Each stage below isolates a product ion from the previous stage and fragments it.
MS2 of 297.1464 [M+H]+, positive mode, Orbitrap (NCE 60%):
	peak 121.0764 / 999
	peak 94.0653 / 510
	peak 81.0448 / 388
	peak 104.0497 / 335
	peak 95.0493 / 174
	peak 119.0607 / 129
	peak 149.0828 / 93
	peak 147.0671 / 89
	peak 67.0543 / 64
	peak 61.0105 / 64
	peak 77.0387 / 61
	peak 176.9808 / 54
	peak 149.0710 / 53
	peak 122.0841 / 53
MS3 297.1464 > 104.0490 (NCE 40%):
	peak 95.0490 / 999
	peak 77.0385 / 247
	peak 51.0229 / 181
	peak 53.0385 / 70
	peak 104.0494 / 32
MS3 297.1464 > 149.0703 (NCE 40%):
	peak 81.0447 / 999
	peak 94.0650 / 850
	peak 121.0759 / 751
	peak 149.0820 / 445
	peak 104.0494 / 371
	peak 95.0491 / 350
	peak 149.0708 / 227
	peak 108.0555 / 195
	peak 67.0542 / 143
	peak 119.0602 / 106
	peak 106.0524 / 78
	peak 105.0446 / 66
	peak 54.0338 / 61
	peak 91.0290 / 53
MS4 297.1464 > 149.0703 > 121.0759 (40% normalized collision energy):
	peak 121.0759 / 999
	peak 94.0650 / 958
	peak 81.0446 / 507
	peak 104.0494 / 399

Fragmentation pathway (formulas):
C15H17N6O+ -(C8H11N5O)-> C7H6N+
C15H17N6O+ -(C7H8N4)-> C8H9N2O+ -(CO)-> C7H9N2+
{"formula": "C15H16N6O", "smiles": "C1(C(=O)Nc2cnc3n[nH]c(C)c3c2)CCn2cncc2C1"}
